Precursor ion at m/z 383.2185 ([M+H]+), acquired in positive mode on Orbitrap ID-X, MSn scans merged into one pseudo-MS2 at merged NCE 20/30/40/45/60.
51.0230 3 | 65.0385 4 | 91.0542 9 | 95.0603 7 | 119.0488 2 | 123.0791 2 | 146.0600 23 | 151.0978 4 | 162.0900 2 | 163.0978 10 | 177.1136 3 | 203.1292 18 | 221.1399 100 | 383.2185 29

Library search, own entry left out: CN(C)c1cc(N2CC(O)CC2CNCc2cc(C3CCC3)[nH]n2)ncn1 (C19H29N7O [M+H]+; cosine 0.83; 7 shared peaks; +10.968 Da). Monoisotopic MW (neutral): 382.2117. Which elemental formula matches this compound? C20H26N6O2. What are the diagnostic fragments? 91.0542 = benzyl/tropylium. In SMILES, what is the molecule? COc1ccc(CNCC2CC(O)CN2c2cc(N(C)C)ncn2)cc1C#N.
